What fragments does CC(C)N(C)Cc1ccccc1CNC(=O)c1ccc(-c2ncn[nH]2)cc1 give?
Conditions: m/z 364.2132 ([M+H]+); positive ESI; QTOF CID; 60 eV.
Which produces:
tall:
172.0521; 144.0564; 117.0454
medium:
90.0345
short:
116.0502; 105.0704; 102.0343
